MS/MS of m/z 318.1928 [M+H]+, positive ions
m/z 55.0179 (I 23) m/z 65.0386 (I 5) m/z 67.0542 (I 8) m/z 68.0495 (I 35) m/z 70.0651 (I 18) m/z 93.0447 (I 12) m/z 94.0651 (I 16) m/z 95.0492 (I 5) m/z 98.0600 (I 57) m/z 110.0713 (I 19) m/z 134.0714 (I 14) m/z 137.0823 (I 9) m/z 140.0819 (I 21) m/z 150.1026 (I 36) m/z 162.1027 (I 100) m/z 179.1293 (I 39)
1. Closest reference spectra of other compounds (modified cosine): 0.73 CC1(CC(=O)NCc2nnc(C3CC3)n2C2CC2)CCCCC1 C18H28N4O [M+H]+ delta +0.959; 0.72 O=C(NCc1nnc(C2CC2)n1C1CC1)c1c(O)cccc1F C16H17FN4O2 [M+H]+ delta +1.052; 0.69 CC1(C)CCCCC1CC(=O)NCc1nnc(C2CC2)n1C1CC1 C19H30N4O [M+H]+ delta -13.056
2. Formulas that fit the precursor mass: C8H25ClFN9O (+0.2 ppm), C16H23N5O2 (+1.1 ppm), C13H24FN5O3 (-2.5 ppm), C11H24ClN9 (+3.8 ppm); 9 CHNOPSFCl formulas within 5 ppm
3. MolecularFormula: C16H23N5O2
4. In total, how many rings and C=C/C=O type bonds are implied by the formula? 8
5. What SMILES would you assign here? O=C(CC1CCCC(=O)N1)NCc1nnc(C2CC2)n1C1CC1
6. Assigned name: N-[(4,5-dicyclopropyl-4H-1,2,4-triazol-3-yl)methyl]-2-(6-oxopiperidin-2-yl)acetamide
7. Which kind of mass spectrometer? Orbitrap ID-X
8. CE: 60% (normalized)
